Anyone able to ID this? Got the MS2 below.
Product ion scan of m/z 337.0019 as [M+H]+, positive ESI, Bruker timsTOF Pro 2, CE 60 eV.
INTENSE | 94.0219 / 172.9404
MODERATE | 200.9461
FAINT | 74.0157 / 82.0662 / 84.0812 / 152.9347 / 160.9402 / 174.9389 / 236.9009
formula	C11H14BrFN2O2S
smiles	NCC1CCCN1S(=O)(=O)c1cc(Br)ccc1F
